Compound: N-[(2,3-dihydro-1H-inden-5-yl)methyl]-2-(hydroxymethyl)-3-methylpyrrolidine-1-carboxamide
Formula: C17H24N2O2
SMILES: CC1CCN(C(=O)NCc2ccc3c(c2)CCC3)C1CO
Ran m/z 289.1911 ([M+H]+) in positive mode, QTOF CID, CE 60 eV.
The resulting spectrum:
ms2:
  77.039: 3
  79.054: 4
  81.069: 3
  82.065: 9
  83.073: 7
  91.055: 100
  96.082: 3
  98.097: 18
  103.054: 7
  115.055: 42
  116.062: 68
  116.107: 9
  127.054: 5
  128.062: 9
  129.070: 26
  131.086: 87
